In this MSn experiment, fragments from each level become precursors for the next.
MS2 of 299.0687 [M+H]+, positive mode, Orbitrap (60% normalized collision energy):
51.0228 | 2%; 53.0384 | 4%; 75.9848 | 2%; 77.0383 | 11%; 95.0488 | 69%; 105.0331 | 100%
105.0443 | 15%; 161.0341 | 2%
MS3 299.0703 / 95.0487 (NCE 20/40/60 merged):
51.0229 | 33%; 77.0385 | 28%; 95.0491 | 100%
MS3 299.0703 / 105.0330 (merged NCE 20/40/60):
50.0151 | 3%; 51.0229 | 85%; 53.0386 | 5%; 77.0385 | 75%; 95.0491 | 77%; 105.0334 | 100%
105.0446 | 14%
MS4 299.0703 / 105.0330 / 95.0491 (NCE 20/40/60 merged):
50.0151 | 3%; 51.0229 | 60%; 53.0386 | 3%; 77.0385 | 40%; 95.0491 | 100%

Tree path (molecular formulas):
C12H15N2O5S+, minus C5H10N2O4S gives C7H5O+
FORMULA	C12H14N2O5S
SMILES	O=C(O)CNS(=O)(=O)C1CN(C(=O)c2ccccc2)C1
